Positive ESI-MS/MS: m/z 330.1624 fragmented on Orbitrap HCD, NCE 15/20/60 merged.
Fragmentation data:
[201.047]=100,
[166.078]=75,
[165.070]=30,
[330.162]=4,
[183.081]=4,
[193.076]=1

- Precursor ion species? [M+H]+
- Predicted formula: C20H24ClNO
- Predicted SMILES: c1ccccc1C(OCCN1CCCCC1)c1ccc(Cl)cc1
- What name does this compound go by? cloperastine
